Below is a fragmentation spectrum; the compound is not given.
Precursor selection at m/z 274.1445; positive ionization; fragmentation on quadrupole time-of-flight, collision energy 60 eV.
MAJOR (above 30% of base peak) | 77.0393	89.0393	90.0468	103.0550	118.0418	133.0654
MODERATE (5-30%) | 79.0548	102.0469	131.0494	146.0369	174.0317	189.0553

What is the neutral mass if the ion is [M+H]+? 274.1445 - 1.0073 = 273.1372 Da.
10 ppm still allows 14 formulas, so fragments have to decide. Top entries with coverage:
C9H19N7OS +0.2 ppm, 87%
C7H21FN5O3P +2.3 ppm, 72%
C16H19NO3 +2.7 ppm, 100%
C10H20N5O2P +6.5 ppm, 90%
C9H16FN7O2 +8.3 ppm, 90%
C16H19NO3 is favoured by the fragmentation data (+2.7 ppm; RDBE 8).
Key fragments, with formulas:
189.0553 C11H9O3+, loss of C5H11N
133.0654 C9H9O+, loss of C7H11NO2
118.0418 C8H6O+, loss of C8H14NO2
103.0550 C8H7+, loss of C8H13NO3
77.0393 C6H5+, loss of C10H15NO3; phenyl
Fragment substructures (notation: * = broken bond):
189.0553 *C(=O)c1oc2c(OC)cccc2c1C
133.0654 *c1oc2c(*)cccc2c1C
This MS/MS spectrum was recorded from CCC1CN(C(=O)c2oc3c(OC)cccc3c2C)C1, which has the formula C16H19NO3.
